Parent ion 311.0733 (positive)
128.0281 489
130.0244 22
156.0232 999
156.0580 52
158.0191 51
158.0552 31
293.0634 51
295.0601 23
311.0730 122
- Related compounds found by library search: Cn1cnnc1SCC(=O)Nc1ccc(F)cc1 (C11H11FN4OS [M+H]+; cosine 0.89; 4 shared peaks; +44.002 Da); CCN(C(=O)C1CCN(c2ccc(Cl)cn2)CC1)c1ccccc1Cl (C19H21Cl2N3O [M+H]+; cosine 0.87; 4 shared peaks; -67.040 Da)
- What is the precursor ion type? [M+H]+
- Formula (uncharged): C13H15ClN4OS
- What's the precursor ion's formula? C13H16ClN4OS+
- What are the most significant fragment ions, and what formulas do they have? 293.0634 C13H14ClN4S+; 156.0580 C8H11ClN+; 156.0232 C5H6N3OS+; 128.0281 C4H6N3S+
- Predicted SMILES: Cc1cc(C)c(NC(=O)CSc2nnc(C)[nH]2)c(Cl)c1
- MS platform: Bruker timsTOF Pro 2
- CE: 20 eV
- CCS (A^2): 171.8
